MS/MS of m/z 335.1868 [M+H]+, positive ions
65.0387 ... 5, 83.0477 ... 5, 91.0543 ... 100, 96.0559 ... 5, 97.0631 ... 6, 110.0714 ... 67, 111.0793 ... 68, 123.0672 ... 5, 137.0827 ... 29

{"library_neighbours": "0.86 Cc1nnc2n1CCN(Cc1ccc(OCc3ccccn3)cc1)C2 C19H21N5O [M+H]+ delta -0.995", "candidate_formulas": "C20H22N4O (+0.5 ppm), C8H25F2N8O2P (-3.3 ppm), C14H27ClN4O3 (+7.0 ppm), C14H26F4O4 (+8.4 ppm); 34 CHNOPSFCl formulas within 10 ppm", "formula": "C20H22N4O", "precursor_ion": "C20H23N4O+", "fragments": "137.0827 C6H9N4+, 110.0714 C5H8N3+, 91.0543 C7H7+", "groups": "tertiary amine, benzene ring", "smiles": "C(c1ccc(OCc2ccccc2)cc1)N1CCn2c(C)nnc2C1", "instrument": "Bruker timsTOF Pro 2", "collision_energy": "60 eV", "ccs": "169.9"}
